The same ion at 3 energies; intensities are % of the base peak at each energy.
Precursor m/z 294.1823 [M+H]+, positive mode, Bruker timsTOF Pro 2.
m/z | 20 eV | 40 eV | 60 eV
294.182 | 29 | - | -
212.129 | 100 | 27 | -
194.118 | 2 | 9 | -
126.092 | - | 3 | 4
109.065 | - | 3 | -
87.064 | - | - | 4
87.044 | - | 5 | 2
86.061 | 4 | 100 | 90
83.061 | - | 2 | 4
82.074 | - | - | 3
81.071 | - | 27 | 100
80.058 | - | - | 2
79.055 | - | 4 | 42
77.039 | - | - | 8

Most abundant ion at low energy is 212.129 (C11H18NO3+); at high energy it is 81.071 (C6H9+).
Fragments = 212.129 C11H18NO3+; 86.061 C4H8NO+; 81.071 C6H9+; 79.055 C6H7+
Formula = C15H23N3O3
Smiles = Cc1nccn1CCCC(=O)NC1CCC(C(=O)O)CC1
